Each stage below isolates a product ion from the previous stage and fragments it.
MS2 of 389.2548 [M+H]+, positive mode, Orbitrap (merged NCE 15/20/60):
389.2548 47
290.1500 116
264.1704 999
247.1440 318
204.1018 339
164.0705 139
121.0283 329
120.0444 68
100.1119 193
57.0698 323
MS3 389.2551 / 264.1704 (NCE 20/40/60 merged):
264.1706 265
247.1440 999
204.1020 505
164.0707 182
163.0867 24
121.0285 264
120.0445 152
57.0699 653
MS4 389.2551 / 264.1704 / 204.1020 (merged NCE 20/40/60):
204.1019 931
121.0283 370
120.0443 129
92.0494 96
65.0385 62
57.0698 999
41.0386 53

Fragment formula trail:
C21H33N4O3+, minus C7H11NO gives C14H22N3O2+, minus C2H8N2 gives C12H14NO2+
- Chemical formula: C21H32N4O3
- Structure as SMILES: CC(C)(C)C(=O)Nc1ccc(C(=O)NCCNC(=O)NC2CCCCC2)cc1
